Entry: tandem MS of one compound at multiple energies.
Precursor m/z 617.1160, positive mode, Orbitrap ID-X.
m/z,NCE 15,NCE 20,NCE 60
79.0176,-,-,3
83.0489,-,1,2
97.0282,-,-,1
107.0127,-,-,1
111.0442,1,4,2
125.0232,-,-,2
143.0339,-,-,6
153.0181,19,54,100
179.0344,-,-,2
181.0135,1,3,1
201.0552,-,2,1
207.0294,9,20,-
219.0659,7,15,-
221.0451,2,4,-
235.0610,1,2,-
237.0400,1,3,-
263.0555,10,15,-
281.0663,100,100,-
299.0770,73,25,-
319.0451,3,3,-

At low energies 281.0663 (C13H13O7+) dominates the spectrum; 153.0181 (C7H5O4+) does so at high energies.
Ion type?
[M+H]+
Assign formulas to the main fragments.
299.0770 C13H15O8+; 281.0663 C13H13O7+; 263.0555 C13H11O6+; 219.0659 C12H11O4+; 207.0294 C10H7O5+; 153.0181 C7H5O4+
State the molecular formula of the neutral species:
C28H24O16
What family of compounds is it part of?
Flavonoid glycosides
Anyone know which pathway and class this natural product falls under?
Shikimates and Phenylpropanoids / Flavonoids
Annotated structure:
CC1OC(Oc2c(-c3cc(O)c(O)c(O)c3)oc3cc(O)cc(O)c3c2=O)C(OC(=O)c2cc(O)c(O)c(O)c2)C(O)C1O
What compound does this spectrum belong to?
Gallomyricitrin
Known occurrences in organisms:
Phedimus selskianus, Morella rubra
